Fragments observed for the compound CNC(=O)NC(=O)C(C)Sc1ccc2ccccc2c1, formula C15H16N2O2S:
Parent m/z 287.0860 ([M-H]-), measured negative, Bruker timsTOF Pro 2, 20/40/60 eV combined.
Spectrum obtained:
**INTENSE** 159.027 [C10H7S-], 230.065 [C13H12NOS-]
**MODERATE** 142.066
Ion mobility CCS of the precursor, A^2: 171.1
